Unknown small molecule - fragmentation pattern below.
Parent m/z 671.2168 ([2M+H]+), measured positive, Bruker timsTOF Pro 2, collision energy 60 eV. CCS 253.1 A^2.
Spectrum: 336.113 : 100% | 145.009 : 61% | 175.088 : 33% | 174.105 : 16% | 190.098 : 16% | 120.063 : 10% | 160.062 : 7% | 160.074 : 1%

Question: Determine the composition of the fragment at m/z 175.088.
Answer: C10H11N2O+
Question: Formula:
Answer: C14H17N5O3S
Question: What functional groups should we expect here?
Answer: lactam; sulfonamide; pyridine; pyrazole
Question: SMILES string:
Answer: N(C1CC(=O)N(C)C1c1cccnc1)S(=O)(=O)c1cnn(C)c1
